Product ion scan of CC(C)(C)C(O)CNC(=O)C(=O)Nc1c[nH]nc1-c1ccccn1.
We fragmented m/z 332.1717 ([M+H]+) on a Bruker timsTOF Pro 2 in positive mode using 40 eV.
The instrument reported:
1) (117.0581, 3)
2) (131.0612, 7)
3) (161.0829, 8)
4) (187.0622, 100)
